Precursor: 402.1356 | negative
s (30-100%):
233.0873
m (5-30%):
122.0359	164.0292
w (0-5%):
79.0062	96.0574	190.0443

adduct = [M+HCOO]-
formula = C16H19N7OS
precursor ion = C17H20N7O3S-
name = 2-(1-methyl-1H-1,2,3-triazol-5-yl)-1-(4-{6-methylthieno[2,3-d]pyrimidin-4-yl}piperazin-1-yl)ethan-1-one
smiles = Cc1cc2c(N3CCN(C(=O)Cc4cnnn4C)CC3)ncnc2s1
instrument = Bruker timsTOF Pro 2
collision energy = 40 eV
ccs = 195.0
